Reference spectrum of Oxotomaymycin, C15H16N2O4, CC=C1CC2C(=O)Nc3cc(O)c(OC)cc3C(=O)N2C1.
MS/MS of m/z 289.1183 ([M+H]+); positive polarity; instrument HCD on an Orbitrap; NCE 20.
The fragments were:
96.0806 57 C6H10N+
194.0449 22 C9H8NO4+
221.0559 84 C10H9N2O4+
271.1081 27 C15H15N2O3+
289.1186 999 C15H17N2O4+
